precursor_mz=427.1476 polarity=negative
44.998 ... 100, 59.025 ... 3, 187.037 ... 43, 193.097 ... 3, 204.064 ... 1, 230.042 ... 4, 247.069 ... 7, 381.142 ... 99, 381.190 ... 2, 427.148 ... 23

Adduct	[M+HCOO]-
Neutral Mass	382.1504
Candidate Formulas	C19H24ClF5 (+1.9 ppm), C16H30O6S2 (+2.7 ppm), C19H21F3N2O3 (-2.7 ppm), C12H26F3N2O6P (+3.5 ppm); 57 CHNOPSFCl formulas within 5 ppm
Formula	C19H21F3N2O3
Smiles	O(C)c1ccc(CCNC(=O)NCC(O)c2ccc(C(F)(F)F)cc2)cc1
Instrument	Orbitrap ID-X
Collision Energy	NCE 15
